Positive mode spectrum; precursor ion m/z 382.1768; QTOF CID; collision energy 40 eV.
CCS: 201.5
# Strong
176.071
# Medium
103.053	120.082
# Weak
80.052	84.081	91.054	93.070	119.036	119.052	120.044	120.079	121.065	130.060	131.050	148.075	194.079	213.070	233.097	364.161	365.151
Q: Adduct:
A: [M+H-CH3OH]+
Q: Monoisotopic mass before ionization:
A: 413.1951
Q: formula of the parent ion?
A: C21H24N3O4+
Q: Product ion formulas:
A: 176.071 C10H10NO2+; 120.082 C8H10N+; 103.053 C8H7+
Q: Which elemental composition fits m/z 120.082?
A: C8H10N+
Q: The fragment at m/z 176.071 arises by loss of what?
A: C11H14N2O2
Q: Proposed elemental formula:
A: C22H27N3O5
Q: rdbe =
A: 11
Q: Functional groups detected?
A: ester, amide, lactam, methoxy, benzene ring
Q: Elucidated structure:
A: CCCc1c(C(=O)Nc2ccc(OC)c(N3CCCC3=O)c2)[nH]c(C)c1C(=O)OC
